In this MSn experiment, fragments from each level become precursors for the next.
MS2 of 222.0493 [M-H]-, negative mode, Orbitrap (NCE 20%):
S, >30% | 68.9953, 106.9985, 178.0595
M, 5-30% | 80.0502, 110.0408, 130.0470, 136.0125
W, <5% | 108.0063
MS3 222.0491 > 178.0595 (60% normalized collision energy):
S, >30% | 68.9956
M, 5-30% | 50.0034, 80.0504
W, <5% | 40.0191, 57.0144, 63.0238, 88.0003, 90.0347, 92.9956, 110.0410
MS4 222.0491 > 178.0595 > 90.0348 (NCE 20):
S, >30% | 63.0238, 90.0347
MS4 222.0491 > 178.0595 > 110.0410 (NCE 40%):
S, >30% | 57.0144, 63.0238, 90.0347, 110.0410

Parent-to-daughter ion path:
C7H7F3N3O2- -(CO2)-> C6H7F3N3-
- Candidate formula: C7H8F3N3O2
- Canonical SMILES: CC(C)n1nnc(C(=O)O)c1C(F)(F)F
